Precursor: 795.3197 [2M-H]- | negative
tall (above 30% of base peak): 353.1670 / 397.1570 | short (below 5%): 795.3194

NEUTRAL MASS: 398.1642
FORMULA: C22H23FN2O4
SMILES: O=C(NC(C(=O)O)c1ccccc1)C1CCCN(C(=O)Cc2ccc(F)cc2)C1
NAME: (2S)-2-({1-[2-(4-fluorophenyl)acetyl]piperidin-3-yl}formamido)-2-phenylacetic acid
INSTRUMENT: Bruker timsTOF Pro 2
COLLISION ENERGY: 20 eV
CCS: 273.5
